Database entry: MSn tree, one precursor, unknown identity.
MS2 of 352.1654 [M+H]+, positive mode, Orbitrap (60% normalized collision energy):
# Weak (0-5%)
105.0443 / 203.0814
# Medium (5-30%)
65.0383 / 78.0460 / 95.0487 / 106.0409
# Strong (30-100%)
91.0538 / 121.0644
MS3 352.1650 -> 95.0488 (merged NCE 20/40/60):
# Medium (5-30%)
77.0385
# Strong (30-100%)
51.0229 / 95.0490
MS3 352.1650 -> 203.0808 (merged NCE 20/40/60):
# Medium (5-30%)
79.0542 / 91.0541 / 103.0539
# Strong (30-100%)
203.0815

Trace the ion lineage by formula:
C20H22N3O3+ -(C14H15N3O2)-> C6H7O+
C20H22N3O3+ -(C9H11NO)-> C11H11N2O2+
- Empirical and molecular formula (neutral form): C20H21N3O3
- Please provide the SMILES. COc1cccc(CN(C)C(=O)c2cc(C3CC3)nc3onc(C)c23)c1
